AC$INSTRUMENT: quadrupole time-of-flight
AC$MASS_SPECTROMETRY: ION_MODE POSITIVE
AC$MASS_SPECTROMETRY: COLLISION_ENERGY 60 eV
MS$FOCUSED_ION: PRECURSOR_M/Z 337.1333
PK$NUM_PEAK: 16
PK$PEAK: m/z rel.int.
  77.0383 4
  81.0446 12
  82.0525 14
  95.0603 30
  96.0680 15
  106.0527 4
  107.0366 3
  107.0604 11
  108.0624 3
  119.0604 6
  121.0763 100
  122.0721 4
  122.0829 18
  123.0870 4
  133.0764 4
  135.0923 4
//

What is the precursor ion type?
[M+H]+
Exact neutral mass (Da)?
336.1256
Q: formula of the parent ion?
C15H21N4O3S+
Annotate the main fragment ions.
121.0763 C7H9N2+; 96.0680 C5H8N2+; 95.0603 C5H7N2+
Determine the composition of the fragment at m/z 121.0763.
C7H9N2+
The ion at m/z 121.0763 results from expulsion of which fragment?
C8H12N2O3S
Elemental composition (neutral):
C15H20N4O3S
DBE:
8
Key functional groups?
sulfonamide; pyridine; imidazole
What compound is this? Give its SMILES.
c1cnc2n1CC(CNS(=O)(=O)c1ccc(OCC)nc1)CC2
